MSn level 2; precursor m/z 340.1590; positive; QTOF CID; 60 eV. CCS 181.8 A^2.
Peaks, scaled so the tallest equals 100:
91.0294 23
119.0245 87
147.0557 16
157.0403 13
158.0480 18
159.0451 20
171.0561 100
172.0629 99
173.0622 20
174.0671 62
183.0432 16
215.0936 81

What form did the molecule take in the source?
[M+H]+
Computed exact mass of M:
339.1507
Elemental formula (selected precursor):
C15H20F2N5O2+
Main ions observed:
119.0245 C6H3N2O+, 91.0294 C5H3N2+
Give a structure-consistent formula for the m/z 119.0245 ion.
C6H3N2O+
Neutral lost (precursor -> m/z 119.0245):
C9H17F2N3O
So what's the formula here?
C15H19F2N5O2
Total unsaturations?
8
Detected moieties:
alcohol, urea, pyridine, pyrazole
Annotated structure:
Cc1cc(C)n(-c2ccc(NC(=O)N(CCO)CC(F)F)cn2)n1
